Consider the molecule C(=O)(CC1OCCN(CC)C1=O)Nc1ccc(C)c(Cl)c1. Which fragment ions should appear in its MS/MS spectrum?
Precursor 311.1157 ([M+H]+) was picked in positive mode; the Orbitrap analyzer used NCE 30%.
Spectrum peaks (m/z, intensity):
# Dominant [> 30 %]
100.0755, 128.0704
# Intermediate [5–30 %]
251.0947, 293.1054, 311.1158
# Minor [≤ 5 %]
126.0912
